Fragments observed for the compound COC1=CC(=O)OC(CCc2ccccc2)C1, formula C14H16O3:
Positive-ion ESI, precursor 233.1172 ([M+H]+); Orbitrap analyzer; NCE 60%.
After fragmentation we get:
m/z,norm. int.
65.0384,3
77.0384,2
91.0541,100
95.0490,2
105.0698,2
115.0542,30
117.0698,42
128.0621,3
129.0700,5
153.0700,5
154.0778,3
155.0856,4
